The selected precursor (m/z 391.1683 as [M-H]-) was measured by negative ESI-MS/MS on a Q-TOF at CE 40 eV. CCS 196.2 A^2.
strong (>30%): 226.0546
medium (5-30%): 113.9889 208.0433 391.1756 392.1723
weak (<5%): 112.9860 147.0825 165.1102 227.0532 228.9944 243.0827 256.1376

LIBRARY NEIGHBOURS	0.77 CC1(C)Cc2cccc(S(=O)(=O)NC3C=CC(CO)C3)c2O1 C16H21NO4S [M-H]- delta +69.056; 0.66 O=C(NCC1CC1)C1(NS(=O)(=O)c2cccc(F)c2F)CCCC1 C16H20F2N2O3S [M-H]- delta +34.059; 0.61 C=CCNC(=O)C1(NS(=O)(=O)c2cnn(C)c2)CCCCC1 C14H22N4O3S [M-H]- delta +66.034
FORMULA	C20H28N2O4S
SMILES	C1(NS(=O)(=O)c2cccc3c2OC(C)(C)C3)(C(=O)NCC2CC2)CCCC1
